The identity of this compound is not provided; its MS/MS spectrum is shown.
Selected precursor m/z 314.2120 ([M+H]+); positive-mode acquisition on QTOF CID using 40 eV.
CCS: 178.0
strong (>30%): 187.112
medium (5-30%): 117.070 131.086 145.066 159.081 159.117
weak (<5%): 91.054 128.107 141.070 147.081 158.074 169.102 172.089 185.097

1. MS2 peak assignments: 187.112 C13H15O+, 172.089 C12H12O+, 169.102 C13H13+, 159.117 C12H15+, 159.081 C11H11O+, 145.066 C10H9O+, 131.086 C10H11+, 117.070 C9H9+
2. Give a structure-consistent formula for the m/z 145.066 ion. C10H9O+
3. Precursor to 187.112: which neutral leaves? C7H13NO
4. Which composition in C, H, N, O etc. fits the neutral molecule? C20H27NO2
5. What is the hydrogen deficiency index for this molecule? 8
6. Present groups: secondary amine, benzene ring
7. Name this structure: N-{2H,3H,4H,5H,7H,8H,9H-indeno[5,6-b]oxepin-5-yl}-2-oxabicyclo[4.2.0]octan-7-amine
8. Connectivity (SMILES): c1c2c(cc3c1OCCCC3NC1CC3OCCCC13)CCC2
